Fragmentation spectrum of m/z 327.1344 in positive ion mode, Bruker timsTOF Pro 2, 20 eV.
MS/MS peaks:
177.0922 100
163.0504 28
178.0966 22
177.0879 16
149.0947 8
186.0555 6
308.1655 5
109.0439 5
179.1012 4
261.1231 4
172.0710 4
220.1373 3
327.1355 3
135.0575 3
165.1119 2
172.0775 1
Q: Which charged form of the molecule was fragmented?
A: [M+H]+
Q: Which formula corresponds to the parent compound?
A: C18H18N2O4
Q: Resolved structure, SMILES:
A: c1c(NCc2cc(OC)cc3c2OC(C)C3)ccc2oc(=O)[nH]c12
